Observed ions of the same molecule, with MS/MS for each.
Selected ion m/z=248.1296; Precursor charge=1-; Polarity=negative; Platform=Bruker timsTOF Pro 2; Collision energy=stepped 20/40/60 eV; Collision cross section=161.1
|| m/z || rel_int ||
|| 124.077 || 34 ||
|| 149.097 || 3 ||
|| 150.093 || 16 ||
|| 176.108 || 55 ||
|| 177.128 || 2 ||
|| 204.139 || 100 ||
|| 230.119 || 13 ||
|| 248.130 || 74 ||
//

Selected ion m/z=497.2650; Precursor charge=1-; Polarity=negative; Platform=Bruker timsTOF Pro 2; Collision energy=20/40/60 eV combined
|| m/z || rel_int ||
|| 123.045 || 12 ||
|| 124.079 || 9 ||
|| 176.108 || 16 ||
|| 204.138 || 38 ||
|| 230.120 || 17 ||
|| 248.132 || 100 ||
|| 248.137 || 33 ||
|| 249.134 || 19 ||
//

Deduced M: 249.1369 from 248.1296 as [M-H]-; 249.1361 from 497.2650 as [2M-H]-.
formula: C14H19NO3
fragments: from the [M-H]- precursor, 230.119 C14H16NO2-; 204.139 C13H18NO-; 176.108 C11H14NO-; 150.093 C9H12NO-; 124.077 C7H10NO-
smiles: C12CCCC1(C(=O)NC1CC1C1CC1C(=O)O)C2
